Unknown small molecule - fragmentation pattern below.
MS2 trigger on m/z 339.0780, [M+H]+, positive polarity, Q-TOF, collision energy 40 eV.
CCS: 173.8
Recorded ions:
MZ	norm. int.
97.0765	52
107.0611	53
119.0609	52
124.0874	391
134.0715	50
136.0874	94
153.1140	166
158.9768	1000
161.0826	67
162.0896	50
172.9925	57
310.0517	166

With [M+H]+ as the ion type, we get M = 339.0780 - 1.0073 = 338.0707.
109 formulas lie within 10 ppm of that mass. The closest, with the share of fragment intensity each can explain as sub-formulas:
C9H13F2N6O4P +1.0 ppm, 98%
C15H16Cl2N4O +1.8 ppm, 95%
C14H16ClN4O2P +2.3 ppm, 98%
Tie-break: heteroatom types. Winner C15H16Cl2N4O (+1.8 ppm, RDBE 9); runner-up C9H13F2N6O4P needs more element kinds.
Top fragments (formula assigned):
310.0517 C14H14Cl2N3O+, loss of CH3N
161.0826 C8H9N4+, loss of C7H8Cl2O
158.9768 C7H5Cl2+, loss of C8H12N4O
153.1140 C7H13N4+, loss of C8H4Cl2O
136.0874 C7H10N3+, loss of C8H7Cl2NO
124.0874 C6H10N3+, loss of C9H7Cl2NO
107.0611 C6H7N2+, loss of C9H10Cl2N2O
Verdict: O=C(Cc1c(Cl)cccc1Cl)Nc1cn[nH]c1C1CCNC1 (formula C15H16Cl2N4O).
